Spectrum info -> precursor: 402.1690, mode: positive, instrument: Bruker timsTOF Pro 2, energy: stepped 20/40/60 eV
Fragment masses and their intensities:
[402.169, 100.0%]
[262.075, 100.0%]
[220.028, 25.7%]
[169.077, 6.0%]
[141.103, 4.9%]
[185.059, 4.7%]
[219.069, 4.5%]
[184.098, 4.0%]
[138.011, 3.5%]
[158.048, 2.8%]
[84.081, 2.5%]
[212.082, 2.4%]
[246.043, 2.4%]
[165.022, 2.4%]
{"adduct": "[M+H]+", "formula": "C20H24ClN5O2", "smiles": "CC(C)c1c(NC(=O)N2CC(=O)N(CC3CC3)C2)cnn1-c1ccccc1Cl", "name": "N-[1-(2-chlorophenyl)-5-(propan-2-yl)-1H-pyrazol-4-yl]-3-(cyclopropylmethyl)-4-oxoimidazolidine-1-carboxamide"}
